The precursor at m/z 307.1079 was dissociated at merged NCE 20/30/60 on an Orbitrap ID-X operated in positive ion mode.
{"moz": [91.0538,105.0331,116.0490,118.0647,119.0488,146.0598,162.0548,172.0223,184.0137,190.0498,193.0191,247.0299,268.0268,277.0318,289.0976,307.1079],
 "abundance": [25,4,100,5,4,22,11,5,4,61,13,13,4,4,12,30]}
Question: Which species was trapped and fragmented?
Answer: [M+H]+
Question: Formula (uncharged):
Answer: C18H14N2O3
Question: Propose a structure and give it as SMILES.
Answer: O=C(C)c1cccc(NC(=O)c2ncc(-c3ccccc3)o2)c1
